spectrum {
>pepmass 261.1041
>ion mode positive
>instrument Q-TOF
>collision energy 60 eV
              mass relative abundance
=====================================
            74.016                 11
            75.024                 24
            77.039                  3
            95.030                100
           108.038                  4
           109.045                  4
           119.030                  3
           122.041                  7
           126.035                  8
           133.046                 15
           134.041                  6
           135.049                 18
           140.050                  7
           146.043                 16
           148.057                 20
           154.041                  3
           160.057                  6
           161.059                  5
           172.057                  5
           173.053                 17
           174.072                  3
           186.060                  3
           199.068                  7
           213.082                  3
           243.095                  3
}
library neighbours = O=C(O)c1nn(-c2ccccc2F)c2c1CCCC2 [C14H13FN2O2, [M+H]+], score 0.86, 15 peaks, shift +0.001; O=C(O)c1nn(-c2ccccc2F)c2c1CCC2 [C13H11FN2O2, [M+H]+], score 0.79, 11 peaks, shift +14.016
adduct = [M+H]+
candidate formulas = C14H13FN2O2 (+2.8 ppm), C8H15F3N2O4 (-6.0 ppm), C17H12N2O (+7.2 ppm); 22 CHNOPSFCl formulas within 10 ppm
formula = C14H13FN2O2
fragments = 243.095 C14H12FN2O+, 213.082 C13H10FN2+, 199.068 C12H8FN2+, 173.053 C10H6FN2+, 172.057 C11H7FN+, 109.045 C7H6F+, 95.030 C6H4F+, 77.039 C6H5+
diagnostic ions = 109.045 = fluorobenzyl; 77.039 = phenyl
smiles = O=C(O)c1nn(-c2cccc(F)c2)c2c1CCCC2
